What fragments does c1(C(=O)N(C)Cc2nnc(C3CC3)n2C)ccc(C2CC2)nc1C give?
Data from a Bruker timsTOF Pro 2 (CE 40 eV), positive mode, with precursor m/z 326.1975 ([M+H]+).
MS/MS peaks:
105.0702 5
115.0545 4 C9H7+
117.0578 42 C8H7N+
124.0874 5 C6H10N3+
131.0728 5 C9H9N+
132.0812 100 C9H10N+
136.0877 4 C7H10N3+
160.0762 76 C10H10NO+
CCS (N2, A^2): 187.3
